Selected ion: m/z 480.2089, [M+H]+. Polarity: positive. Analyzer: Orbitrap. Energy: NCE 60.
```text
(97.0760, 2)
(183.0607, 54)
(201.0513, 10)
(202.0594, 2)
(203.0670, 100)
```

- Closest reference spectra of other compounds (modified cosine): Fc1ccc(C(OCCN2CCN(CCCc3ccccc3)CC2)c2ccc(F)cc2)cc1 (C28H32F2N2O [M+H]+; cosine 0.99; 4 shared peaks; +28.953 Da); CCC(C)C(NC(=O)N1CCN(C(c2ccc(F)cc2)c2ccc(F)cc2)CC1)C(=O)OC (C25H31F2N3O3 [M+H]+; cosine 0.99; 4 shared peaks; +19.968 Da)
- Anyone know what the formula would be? C27H27F2N3O3
- Can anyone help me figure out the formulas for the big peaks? 203.0670 C13H9F2+, 201.0513 C13H7F2+, 183.0607 C13H8F+
- 2D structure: COC(=O)c1ccccc1NC(=O)CN1CCN(C(c2ccc(F)cc2)c2ccc(F)cc2)CC1
- Record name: methyl 2-[({4-[bis(4-fluorophenyl)methyl]-1-piperazinyl}acetyl)amino]benzoate
